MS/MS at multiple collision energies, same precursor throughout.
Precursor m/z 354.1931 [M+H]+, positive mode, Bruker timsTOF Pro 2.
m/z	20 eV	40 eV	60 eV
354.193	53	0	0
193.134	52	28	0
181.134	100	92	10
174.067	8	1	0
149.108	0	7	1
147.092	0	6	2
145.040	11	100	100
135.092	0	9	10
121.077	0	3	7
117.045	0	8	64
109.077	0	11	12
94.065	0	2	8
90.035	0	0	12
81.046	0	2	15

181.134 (C10H17N2O+) dominates at low energy and 145.040 (C8H5N2O+) at high energy.
1. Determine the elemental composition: C19H23N5O2
2. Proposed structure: CCn1nccc1C1OCCCC1CNC(=O)c1cc2cccnc2[nH]1
